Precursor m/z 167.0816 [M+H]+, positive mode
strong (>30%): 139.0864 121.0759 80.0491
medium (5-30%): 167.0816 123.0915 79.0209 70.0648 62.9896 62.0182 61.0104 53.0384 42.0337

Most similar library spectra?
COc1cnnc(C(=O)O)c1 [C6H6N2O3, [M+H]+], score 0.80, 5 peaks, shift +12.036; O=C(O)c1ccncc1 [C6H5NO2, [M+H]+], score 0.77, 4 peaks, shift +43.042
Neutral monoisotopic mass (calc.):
166.0742
Candidate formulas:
C8H10N2O2 (+0.6 ppm)
Identify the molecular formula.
C8H10N2O2
Peak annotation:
139.0864 C7H11N2O+, 123.0915 C7H11N2+, 121.0759 C7H9N2+
Ring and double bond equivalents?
5
What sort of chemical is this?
Organoheterocyclic compounds / Diazines
SMILES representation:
Cc1nc(C)c(C(=O)O)nc1C
Instrument:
Orbitrap ID-X
CE:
NCE 30
